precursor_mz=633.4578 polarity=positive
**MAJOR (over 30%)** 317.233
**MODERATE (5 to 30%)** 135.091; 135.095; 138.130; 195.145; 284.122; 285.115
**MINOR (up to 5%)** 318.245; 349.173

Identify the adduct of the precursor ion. [2M+H]+
Suggest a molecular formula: C18H28N4O
What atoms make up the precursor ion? C36H57N8O2+
Main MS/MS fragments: 317.233 C18H29N4O+; 135.091 C8H11N2+
Connectivity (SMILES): Cn1nc(C2CC2)cc1CNC(=O)C1NCCC2CCCCC21
Instrument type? Bruker timsTOF Pro 2
Collision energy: 40 eV
CCS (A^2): 246.1
